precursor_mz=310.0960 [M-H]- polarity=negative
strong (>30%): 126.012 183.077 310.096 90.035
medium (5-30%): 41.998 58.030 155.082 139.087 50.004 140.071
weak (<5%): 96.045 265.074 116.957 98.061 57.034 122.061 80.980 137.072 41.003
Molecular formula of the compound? C14H18ClN3O3
Telltale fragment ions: 41.998 = cyanate
Deduced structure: NC(=O)C1(O)CCCN(CC(=O)Nc2ccccc2Cl)C1
Which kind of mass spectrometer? Orbitrap ID-X, MSn scans merged into one pseudo-MS2
CE: merged NCE 20/30/40/60
